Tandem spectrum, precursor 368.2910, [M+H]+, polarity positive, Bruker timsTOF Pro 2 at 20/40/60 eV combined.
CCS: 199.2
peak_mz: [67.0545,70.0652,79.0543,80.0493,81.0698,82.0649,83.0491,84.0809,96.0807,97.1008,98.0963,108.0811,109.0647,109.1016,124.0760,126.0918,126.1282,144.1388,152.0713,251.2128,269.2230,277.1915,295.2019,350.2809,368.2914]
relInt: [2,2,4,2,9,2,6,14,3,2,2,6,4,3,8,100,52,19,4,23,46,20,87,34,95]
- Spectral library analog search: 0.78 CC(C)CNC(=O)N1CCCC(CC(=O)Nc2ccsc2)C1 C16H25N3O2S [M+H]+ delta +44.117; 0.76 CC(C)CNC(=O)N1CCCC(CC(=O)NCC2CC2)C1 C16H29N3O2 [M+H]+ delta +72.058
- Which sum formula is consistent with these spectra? C20H37N3O3
- Annotate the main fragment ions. 350.2809 C20H36N3O2+, 295.2019 C16H27N2O3+, 269.2230 C15H29N2O2+, 126.1282 C8H16N+, 126.0918 C7H12NO+
- Canonical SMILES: CCCC1(O)CCN(C(=O)CC2CCCN(C(=O)NCC(C)C)C2)CC1
